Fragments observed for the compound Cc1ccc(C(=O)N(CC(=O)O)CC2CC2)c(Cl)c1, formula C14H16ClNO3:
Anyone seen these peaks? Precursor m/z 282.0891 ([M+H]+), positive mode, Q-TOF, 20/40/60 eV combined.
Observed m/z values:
peaks <- data.frame(mass_to_charge = c(89.0392, 99.0001, 125.0158, 153.0111, 282.0900),
  I = c(11, 7, 31, 100, 4))
